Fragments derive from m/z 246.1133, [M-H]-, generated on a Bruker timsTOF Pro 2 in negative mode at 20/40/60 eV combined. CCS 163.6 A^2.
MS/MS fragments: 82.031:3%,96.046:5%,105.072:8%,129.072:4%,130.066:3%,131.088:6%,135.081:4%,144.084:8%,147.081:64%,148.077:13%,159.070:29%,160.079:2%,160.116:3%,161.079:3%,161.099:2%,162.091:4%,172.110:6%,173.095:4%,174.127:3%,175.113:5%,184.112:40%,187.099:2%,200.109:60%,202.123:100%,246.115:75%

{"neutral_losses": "CO2 (carbon dioxide) to 202.123, CH2O2 (formic acid (or H2O + CO)) to 200.109", "formula": "C14H17NO3", "smiles": "C=CCN(CC(=O)O)C(=O)c1cc(C)cc(C)c1", "name": "2-[1-(3,5-dimethylphenyl)-N-(prop-2-en-1-yl)formamido]acetic acid"}
